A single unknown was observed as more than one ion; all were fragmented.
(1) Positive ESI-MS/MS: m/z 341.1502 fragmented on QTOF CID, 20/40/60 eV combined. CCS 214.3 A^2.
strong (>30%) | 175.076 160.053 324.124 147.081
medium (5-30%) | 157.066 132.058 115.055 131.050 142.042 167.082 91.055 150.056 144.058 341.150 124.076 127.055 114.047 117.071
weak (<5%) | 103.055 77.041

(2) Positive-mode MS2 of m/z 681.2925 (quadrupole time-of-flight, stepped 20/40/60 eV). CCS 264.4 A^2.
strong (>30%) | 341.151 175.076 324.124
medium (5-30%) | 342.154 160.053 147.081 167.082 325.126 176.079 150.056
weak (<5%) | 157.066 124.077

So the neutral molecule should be 340.1429 from 341.1502 as [M+H]+, 340.1426 from 681.2925 as [2M+H]+.
Elemental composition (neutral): C19H20N2O4
Q: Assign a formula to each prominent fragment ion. from the [M+H]+ precursor, 324.124 C19H18NO4+, 175.076 C11H11O2+, 160.053 C10H8O2+, 157.066 C11H9O+, 147.081 C10H11O+
Please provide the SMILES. C(N)(=O)c1ccc(OC)c(NC(=O)C2CC2c2ccc(OC)cc2)c1
